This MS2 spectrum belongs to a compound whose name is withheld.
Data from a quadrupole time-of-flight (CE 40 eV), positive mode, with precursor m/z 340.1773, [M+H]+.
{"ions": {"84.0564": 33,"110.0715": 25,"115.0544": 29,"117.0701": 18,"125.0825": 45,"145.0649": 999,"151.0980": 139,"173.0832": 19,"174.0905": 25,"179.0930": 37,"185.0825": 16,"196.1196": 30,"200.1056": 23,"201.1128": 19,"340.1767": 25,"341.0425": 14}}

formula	C18H21N5O2
smiles	Cc1c(CNC(=O)C2Cn3c(C)nnc3CN2C)oc2ccccc12
